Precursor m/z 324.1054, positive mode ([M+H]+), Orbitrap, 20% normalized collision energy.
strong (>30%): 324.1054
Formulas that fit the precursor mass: C17H11F2N5 (-0.4 ppm), C11H21N3O4S2 (+2.4 ppm), C8H20ClF2N5O2S (-4.0 ppm), C10H18ClN5O5 (-4.7 ppm); 28 CHNOPSFCl formulas within 5 ppm
Suggest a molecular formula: C17H11F2N5
